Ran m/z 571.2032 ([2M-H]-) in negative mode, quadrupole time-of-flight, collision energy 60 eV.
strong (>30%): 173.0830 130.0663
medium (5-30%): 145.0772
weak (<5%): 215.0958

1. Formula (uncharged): C12H13F3N4O
2. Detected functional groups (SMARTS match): alcohol; benzene ring; trifluoromethyl
3. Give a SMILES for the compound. Cc1ccc(Cc2nnn(CC(O)C(F)(F)F)n2)cc1
